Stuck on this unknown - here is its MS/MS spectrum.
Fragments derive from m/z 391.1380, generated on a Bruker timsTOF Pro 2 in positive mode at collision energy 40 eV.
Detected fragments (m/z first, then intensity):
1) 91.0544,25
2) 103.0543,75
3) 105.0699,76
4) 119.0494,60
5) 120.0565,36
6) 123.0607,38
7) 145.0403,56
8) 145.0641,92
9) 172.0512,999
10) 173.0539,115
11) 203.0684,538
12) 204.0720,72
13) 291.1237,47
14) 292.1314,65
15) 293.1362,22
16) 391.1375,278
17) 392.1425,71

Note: [M+H]+ assumed; M = 391.1380 - 1.0073 = 390.1307 Da.
A 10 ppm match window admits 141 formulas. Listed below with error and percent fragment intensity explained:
C12H17F3N10S -0.8 ppm, 97%
C19H17F3N4O2 +0.9 ppm, 97%
C17H14N10O2 +1.5 ppm, 97%
C19H17F3N4O2 and C17H14N10O2 tie on the fragments. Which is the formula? C19H17F3N4O2 (+0.9 ppm, RDBE 12).
Sub-formulas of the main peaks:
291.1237 C17H15N4O+, loss of C2H3F3O
203.0684 C10H10F3O+, loss of C9H8N4O
119.0494 C8H7O+, loss of C11H11F3N4O
105.0699 C8H9+, loss of C11H9F3N4O2
103.0543 C8H7+, loss of C11H11F3N4O2
Annotation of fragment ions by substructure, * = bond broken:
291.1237 *Cc1ccc(CNC(=O)c2ccc(-n3cncn3)cc2)cc1
203.0684 *Cc1ccc(COCC(F)(F)F)cc1
105.0699 *Cc1ccc(C*)cc1
103.0543 *Cc1ccc(C*)cc1
With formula C19H17F3N4O2, the structure that explains the spectrum is O=C(NCc1ccc(COCC(F)(F)F)cc1)c1ccc(-n2cncn2)cc1.
